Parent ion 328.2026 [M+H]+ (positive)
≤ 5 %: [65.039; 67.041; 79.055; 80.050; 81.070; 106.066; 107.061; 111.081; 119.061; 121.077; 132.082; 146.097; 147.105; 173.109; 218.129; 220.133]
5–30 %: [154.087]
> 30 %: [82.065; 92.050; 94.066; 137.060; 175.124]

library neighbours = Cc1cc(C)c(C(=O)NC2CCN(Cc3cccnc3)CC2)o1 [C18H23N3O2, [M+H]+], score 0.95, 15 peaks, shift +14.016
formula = C19H25N3O2
fragments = 137.060 C8H9O2+; 94.066 C6H8N+; 92.050 C6H6N+
smiles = Cc1cc(C(=O)NC2CCN(Cc3cccnc3)CC2)oc1CC
instrument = Bruker timsTOF Pro 2
collision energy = 40 eV
ccs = 185.6
